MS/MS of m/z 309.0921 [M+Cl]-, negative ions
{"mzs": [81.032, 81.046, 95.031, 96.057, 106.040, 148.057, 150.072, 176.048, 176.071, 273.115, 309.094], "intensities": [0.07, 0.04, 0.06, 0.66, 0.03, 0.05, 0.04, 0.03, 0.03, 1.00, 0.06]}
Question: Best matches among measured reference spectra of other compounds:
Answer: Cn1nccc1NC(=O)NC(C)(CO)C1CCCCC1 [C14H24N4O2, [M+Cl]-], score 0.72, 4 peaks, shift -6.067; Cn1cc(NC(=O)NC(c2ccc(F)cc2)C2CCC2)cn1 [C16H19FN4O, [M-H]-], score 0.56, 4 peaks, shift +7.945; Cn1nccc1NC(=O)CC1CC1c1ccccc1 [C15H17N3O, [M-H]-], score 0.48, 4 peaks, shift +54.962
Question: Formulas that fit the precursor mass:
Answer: C10H20F2O6 (-0.4 ppm), C14H15FN4O (-1.1 ppm), C16H19ClN2 (-3.6 ppm), C14H20F2OS (+8.8 ppm); 21 CHNOPSFCl formulas within 10 ppm
Question: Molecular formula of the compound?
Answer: C14H15FN4O
Question: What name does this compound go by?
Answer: 3-[(1R,2S)-2-(4-fluorophenyl)cyclopropyl]-1-(1-methyl-1H-pyrazol-5-yl)urea
Question: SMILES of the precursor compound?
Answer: Cn1nccc1NC(=O)NC1CC1c1ccc(F)cc1
Question: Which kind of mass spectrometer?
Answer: Bruker timsTOF Pro 2
Question: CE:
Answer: 20/40/60 eV combined
Question: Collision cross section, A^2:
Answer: 176.1
